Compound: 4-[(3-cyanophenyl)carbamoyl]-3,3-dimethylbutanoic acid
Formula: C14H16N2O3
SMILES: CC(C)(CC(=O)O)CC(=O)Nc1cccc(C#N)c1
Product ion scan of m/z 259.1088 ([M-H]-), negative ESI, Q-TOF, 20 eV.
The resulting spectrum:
# Product m/z | relative abundance | assignment
97.0663 | 9 | C6H9O-
117.0457 | 73 | C7H5N2-
141.0557 | 15 | C7H9O3-
215.1190 | 100 | C13H15N2O-
241.0979 | 4 | C14H13N2O2-
259.1089 | 64 | C14H15N2O3-
CCS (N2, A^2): 161.4
